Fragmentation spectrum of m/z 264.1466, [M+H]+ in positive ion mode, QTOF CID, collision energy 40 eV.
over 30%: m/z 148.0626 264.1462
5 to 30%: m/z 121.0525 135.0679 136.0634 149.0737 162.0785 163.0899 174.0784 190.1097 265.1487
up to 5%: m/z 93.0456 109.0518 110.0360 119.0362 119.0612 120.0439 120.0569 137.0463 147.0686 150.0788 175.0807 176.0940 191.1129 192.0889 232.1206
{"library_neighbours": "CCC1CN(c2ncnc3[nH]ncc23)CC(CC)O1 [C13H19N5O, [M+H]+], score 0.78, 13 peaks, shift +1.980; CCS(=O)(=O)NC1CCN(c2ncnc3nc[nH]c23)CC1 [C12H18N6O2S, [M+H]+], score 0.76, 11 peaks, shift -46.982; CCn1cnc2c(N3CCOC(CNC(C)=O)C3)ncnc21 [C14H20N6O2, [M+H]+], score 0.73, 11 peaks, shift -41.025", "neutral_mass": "263.1382", "formula": "C12H17N5O2", "precursor_ion": "C12H18N5O2+", "fragments": "190.1097 C9H12N5+, 176.0940 C8H10N5+, 174.0784 C8H8N5+, 162.0785 C7H8N5+, 148.0626 C6H6N5+, 147.0686 C7H7N4+, 136.0634 C5H6N5+, 121.0525 C5H5N4+", "smiles": "CC1(C)CN(c2ncnc3[nH]ncc23)CC(CO)O1", "name": "(6,6-dimethyl-4-{1H-pyrazolo[3,4-d]pyrimidin-4-yl}morpholin-2-yl)methanol"}
